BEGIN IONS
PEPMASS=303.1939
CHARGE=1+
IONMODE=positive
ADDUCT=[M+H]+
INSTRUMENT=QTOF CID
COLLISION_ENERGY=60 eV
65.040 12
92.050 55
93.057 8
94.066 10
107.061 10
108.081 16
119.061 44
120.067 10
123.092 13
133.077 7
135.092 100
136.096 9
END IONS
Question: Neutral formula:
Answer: C15H22N6O
Question: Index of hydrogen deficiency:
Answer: 8
Question: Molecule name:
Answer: N,N-dimethyl-3-[({[(2R,5S)-5-(1H-1,2,4-triazol-5-yl)oxolan-2-yl]methyl}amino)methyl]pyridin-4-amine
Question: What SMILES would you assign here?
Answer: CN(C)c1ccncc1CNCC1CCC(c2ncn[nH]2)O1
